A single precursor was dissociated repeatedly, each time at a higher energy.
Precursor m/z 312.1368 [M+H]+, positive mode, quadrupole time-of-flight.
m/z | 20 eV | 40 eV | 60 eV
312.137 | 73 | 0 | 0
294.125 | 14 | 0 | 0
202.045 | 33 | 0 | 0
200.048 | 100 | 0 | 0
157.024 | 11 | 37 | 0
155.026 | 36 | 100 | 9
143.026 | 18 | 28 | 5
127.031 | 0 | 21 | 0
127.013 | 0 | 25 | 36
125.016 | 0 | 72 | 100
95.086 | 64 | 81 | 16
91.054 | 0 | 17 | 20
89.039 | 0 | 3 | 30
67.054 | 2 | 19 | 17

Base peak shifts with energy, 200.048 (C9H11ClNO2+) first, then 125.016 (C7H6Cl+) at the top of the ramp.
Identify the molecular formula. C16H22ClNO3
Resolved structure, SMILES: Cc1c(Cl)cccc1OCC(=O)NC1CCC(CO)CC1
